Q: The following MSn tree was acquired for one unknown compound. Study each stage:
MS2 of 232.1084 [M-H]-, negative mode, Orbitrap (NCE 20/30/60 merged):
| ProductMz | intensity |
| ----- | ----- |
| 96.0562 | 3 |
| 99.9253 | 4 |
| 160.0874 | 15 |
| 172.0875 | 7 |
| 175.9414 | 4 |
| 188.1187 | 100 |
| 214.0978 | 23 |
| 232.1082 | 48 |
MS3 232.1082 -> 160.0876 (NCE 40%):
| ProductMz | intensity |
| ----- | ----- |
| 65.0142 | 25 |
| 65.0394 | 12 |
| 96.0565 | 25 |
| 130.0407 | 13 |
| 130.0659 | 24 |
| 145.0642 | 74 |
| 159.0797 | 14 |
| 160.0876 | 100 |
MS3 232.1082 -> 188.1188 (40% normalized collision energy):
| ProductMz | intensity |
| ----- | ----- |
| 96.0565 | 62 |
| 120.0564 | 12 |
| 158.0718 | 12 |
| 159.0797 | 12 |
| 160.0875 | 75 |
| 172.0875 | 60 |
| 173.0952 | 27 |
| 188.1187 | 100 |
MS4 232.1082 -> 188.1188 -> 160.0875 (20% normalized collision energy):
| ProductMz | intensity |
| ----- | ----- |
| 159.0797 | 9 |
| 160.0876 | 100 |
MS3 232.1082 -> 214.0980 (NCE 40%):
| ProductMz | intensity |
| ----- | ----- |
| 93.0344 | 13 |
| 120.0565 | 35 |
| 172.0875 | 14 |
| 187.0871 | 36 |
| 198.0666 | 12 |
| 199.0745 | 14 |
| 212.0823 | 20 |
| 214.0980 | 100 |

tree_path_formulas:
C12H14N3O2- -(C3H4O2)-> C9H10N3-
C12H14N3O2- -(CO2)-> C11H14N3- -(C2H4)-> C9H10N3-
C12H14N3O2- -(H2O)-> C12H12N3O-
FORMULA: C12H15N3O2
SMILES: Cc1cc2nc(C)c(CCC(=O)O)c(C)n2n1
